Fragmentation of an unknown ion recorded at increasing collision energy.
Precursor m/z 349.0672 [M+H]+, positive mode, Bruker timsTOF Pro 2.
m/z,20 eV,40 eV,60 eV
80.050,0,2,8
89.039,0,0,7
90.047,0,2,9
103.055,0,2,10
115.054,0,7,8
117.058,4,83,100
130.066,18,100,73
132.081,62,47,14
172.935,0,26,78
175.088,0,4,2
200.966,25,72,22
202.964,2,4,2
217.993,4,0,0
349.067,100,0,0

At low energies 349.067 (C15H18BrN4O+) dominates the spectrum; 117.058 (C8H7N+) does so at high energies.
FRAGMENTS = 200.966 C6H6BrN2O+, 172.935 C4H2BrN2O+, 132.081 C9H10N+, 130.066 C9H8N+, 117.058 C8H7N+
FORMULA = C15H17BrN4O
SMILES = CCn1cc(Br)c(C(=O)NC(c2cccnc2)C2CC2)n1
NAME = 4-bromo-N-[cyclopropyl(pyridin-3-yl)methyl]-1-ethyl-1H-pyrazole-3-carboxamide
